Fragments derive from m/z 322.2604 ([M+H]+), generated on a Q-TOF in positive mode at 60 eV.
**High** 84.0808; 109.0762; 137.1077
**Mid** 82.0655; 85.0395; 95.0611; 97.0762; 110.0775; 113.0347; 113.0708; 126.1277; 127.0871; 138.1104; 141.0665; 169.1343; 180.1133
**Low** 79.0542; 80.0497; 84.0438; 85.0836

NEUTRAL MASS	321.2529
PRECURSOR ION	C17H32N5O+
FRAGMENTS	137.1077 C8H13N2+; 109.0762 C6H9N2+; 84.0808 C5H10N+
DIAGNOSTIC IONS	84.0808 = tetrahydropyridinium (piperidine type)
FORMULA	C17H31N5O
RDBE	5
GROUPS	tertiary amine, urea, piperidine, pyrazole
SMILES	Cc1cc(C)n(CCCNC(=O)NC2CCN(C(C)C)CC2)n1
